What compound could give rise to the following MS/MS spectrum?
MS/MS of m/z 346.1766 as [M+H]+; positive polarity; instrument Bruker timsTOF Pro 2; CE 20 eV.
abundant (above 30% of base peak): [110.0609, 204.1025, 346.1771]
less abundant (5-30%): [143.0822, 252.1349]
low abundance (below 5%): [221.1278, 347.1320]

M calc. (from [M+H]+): 346.1766 - 1.0073 = 345.1693 Da
Note: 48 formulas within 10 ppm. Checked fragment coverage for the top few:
C11H23N9O2S -0.6 ppm, 99%
C18H23N3O4 +1.4 ppm, 99%
C13H24ClN7O2 +3.8 ppm, 99%
C12H24N7O3P +4.3 ppm, 99%
Candidate C18H23N3O4 preferred (+1.4 ppm, RDBE 9); candidates such as C11H23N9O2S achieve the same coverage only with more heteroatom kinds.
Interpreting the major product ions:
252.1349 C12H18N3O3+, loss of C6H6O
204.1025 C12H14NO2+, loss of C6H10N2O2
143.0822 C6H11N2O2+, loss of C12H13NO2
110.0609 C6H8NO+, loss of C12H16N2O3
Fragmentation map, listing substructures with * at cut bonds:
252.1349 *CCN1CC(NC(=O)C2(C)CCNC2=O)CC1=O
204.1025 *C1CC(=O)N(CCOc2ccccc2)C1
143.0822 *NC(=O)C1(C)CCNC1=O
110.0609 *CCN1CC(*)CC1=O
Compound: CC1(C(=O)NC2CC(=O)N(CCOc3ccccc3)C2)CCNC1=O; Formula: C18H23N3O4
